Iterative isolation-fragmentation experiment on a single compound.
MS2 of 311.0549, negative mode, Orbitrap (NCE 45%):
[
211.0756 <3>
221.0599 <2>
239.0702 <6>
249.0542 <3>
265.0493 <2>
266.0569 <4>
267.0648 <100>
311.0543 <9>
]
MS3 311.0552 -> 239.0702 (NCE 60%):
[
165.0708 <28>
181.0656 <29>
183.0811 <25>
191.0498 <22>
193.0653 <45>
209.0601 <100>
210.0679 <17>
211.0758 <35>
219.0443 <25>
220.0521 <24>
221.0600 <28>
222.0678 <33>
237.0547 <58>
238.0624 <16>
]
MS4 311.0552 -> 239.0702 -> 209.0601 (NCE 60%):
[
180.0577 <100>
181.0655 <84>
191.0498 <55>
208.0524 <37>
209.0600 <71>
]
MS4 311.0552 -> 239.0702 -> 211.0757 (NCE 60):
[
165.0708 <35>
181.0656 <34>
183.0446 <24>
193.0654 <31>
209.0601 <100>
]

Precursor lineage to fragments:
C17H11O6- -(C2O3)-> C15H11O3- -(CH2O)-> C14H9O2-
C17H11O6- -(C2O3)-> C15H11O3- -(CO)-> C14H11O2-
Question: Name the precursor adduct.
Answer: [M-H]-
Question: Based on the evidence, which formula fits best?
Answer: C17H12O6
Question: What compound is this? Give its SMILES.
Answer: O=C(O)c1cc(-c2ccc(O)c(O)c2)c2cc(O)c(O)cc2c1
Question: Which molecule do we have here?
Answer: KS IV
